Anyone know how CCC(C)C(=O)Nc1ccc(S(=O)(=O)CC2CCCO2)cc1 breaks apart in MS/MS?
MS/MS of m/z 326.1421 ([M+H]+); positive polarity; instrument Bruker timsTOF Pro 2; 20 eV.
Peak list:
**small** 93.058 [C6H7N+] 108.045 160.113 [C11H14N+] 244.082 308.131 [C16H22NO3S+]
**medium** 67.055 [C5H7+] 85.065 [C5H9O+] 140.017 [C6H6NOS+] 149.027 [C5H9O3S+] 156.012 [C6H6NO2S+] 176.107 [C11H14NO+] 178.123 [C11H16NO+] 224.074 [C11H14NO2S+] 326.142 [C16H24NO4S+]
**large** 240.069 [C11H14NO3S+] 242.085 [C11H16NO3S+]
